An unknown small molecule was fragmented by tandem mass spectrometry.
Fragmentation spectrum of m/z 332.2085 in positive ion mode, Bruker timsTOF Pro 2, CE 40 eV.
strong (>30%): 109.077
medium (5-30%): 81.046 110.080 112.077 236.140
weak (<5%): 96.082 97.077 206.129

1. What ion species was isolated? [M+H]+
2. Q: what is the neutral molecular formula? C17H25N5O2
3. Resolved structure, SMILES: CCn1cncc1CN1CCCC(O)(Cc2nc(C3CC3)no2)C1
4. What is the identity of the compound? 3-[(3-cyclopropyl-1,2,4-oxadiazol-5-yl)methyl]-1-[(1-ethyl-1H-imidazol-5-yl)methyl]piperidin-3-ol
